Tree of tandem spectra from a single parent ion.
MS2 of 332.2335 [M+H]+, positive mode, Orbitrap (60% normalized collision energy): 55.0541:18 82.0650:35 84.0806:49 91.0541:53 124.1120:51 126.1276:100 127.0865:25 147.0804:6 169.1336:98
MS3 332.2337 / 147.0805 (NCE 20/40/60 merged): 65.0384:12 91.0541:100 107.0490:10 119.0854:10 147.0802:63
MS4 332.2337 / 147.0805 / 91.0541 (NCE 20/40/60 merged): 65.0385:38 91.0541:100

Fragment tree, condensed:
C19H30N3O2+, minus C9H19N3O gives C10H11O+, minus C3H4O gives C7H7+
Q: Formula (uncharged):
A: C19H29N3O2
Q: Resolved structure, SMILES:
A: N(CC1CCN(CCC)C1)C(=O)NC(C)C1COc2ccccc21
